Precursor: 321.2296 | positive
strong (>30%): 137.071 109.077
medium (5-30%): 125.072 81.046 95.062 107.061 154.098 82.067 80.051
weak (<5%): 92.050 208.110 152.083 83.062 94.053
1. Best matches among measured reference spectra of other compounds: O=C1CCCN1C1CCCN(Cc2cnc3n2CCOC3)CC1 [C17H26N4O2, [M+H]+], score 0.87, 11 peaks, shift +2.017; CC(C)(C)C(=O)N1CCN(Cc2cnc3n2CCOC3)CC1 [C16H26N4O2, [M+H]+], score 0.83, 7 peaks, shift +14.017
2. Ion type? [M+H]+
3. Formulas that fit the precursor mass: C16H33ClN2O2 (-2.3 ppm), C17H28N4O2 (+3.4 ppm), C14H32N4O2S (-7.1 ppm), C16H32O6 (+7.6 ppm), C12H26F2N8 (-7.9 ppm); 12 CHNOPSFCl formulas within 10 ppm
4. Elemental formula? C17H28N4O2
5. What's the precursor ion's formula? C17H29N4O2+
6. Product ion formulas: 137.071 C7H9N2O+; 125.072 C6H9N2O+; 109.077 C6H9N2+; 95.062 C5H7N2+; 81.046 C4H5N2+
7. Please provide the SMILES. C1(C(CN)C(=O)NCc2cnc3n2CCOC3)CCCCCC1
8. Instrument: Bruker timsTOF Pro 2
9. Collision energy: 60 eV
10. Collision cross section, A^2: 182.3
